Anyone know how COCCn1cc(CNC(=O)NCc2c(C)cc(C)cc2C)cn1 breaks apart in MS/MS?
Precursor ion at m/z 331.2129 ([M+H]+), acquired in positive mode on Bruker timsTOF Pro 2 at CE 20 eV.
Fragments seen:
95.061|0.03 [C5H7N2+];127.088|1.00 [C6H11N2O+];133.102|0.21 [C10H13+];139.088|0.22 [C7H11N2O+];182.093|0.66 [C8H12N3O2+];331.214|0.15 [C18H27N4O2+]
